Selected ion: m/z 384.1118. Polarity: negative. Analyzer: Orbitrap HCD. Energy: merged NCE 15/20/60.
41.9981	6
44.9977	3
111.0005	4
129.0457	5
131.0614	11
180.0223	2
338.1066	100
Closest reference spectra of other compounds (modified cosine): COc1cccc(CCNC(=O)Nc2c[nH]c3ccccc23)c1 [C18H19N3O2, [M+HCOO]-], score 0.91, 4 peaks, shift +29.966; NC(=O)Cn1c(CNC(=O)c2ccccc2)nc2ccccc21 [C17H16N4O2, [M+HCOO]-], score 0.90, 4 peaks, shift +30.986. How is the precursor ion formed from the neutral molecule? [M+HCOO]-. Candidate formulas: C19H18ClN3O (-0.7 ppm), C11H22ClN5O3S (+1.2 ppm), C9H18F5N5OS (-4.8 ppm); 32 CHNOPSFCl formulas within 5 ppm. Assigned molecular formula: C19H18ClN3O. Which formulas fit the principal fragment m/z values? 338.1066 C19H17ClN3O-; 131.0614 C8H7N2-; 41.9981 CNO-. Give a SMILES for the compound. O=C(Cc1c[nH]c2ncccc12)NC1(c2ccc(Cl)cc2)CCC1.
